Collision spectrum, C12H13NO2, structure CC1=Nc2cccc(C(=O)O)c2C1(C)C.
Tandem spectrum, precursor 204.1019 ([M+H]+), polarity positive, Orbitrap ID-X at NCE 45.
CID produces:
TALL: [143.073 [C10H9N+] 144.081 [C10H10N+] 145.089 [C10H11N+] 174.055 [C10H8NO2+] 188.071 [C11H10NO2+] 189.079 [C11H11NO2+]]
MEDIUM: [130.065 [C9H8N+] 158.096 [C11H12N+] 159.104 [C11H13N+] 160.112 [C11H14N+] 186.092 [C12H12NO+] 204.102 [C12H14NO2+]]
